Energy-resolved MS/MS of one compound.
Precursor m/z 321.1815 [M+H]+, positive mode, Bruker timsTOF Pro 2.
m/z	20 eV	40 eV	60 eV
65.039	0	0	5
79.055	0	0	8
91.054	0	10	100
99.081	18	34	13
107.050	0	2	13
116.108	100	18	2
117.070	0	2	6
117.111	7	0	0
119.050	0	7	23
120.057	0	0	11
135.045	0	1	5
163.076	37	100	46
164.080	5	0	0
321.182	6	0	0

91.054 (C7H7+) becomes the base peak at high energy, while 116.108 (C6H14NO+) holds that role at low energy.
{"fragments": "163.076 C10H11O2+; 120.057 C8H8O+; 119.050 C8H7O+; 116.108 C6H14NO+; 107.050 C7H7O+; 99.081 C6H11O+; 91.054 C7H7+", "formula": "C17H24N2O4", "smiles": "CC(NC(=O)NC(C)c1ccc2c(c1)OCCO2)C1CCCO1"}
